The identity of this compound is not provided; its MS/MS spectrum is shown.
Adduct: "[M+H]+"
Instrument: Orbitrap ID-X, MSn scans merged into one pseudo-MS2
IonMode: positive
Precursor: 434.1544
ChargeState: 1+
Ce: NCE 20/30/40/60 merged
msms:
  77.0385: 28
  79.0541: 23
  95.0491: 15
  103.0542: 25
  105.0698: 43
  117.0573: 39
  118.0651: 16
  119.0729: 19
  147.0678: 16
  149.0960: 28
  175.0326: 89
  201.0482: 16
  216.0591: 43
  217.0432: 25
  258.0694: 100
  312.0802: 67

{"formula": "C24H23N3O3S", "smiles": "Cc1ccc(C)c(OC(C)C(=O)Nc2ccc(-c3csc4nc(C)cc(=O)n34)cc2)c1"}
